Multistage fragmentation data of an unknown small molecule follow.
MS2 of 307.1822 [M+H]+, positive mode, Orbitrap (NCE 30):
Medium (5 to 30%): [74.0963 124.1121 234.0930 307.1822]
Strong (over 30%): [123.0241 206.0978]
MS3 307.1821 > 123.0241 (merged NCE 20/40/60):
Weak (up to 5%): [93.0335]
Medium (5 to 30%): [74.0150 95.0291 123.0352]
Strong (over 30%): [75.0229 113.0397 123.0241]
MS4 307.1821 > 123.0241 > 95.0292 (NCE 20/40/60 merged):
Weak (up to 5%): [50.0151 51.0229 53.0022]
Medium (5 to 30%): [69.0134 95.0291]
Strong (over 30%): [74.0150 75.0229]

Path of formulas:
C17H24FN2O2+ -(C10H20N2O)-> C7H4FO+ -(CO)-> C6H4F+
1. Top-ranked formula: C17H23FN2O2
2. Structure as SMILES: CCCCNC(=O)C1CCN(C(=O)c2ccccc2F)CC1
